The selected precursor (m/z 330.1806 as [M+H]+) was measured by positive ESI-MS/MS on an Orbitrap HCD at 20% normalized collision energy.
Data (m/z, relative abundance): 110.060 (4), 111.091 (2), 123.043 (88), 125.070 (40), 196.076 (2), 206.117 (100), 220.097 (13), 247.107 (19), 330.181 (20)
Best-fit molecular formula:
C18H23N3O3
Groups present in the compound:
amide; piperidine; furan; pyrimidine
Tentative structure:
Cc1cc(OC2CCN(C(=O)c3cc(C)oc3C)CC2)nc(C)n1
